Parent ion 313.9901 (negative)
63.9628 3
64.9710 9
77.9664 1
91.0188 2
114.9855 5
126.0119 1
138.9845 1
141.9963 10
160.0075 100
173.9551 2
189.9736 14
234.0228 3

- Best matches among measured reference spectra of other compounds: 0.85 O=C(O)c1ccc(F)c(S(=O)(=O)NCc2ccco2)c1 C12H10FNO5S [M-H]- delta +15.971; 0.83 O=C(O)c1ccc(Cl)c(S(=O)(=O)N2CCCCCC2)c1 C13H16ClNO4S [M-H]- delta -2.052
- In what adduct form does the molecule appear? [M-H]-
- What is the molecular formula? C12H10ClNO5S
- Peak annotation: 189.9736 C6H5ClNO2S-, 160.0075 C5H6NO3S-, 141.9963 C5H4NO2S-, 64.9710 HO2S-
- Connectivity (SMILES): O=C(O)c1ccc(Cl)c(S(=O)(=O)NCc2ccco2)c1
- Substance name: 4-chloro-3-{[(furan-2-yl)methyl]sulfamoyl}benzoic acid
- Instrument: Bruker timsTOF Pro 2
- CE: 40 eV
- Collision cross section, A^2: 163.4
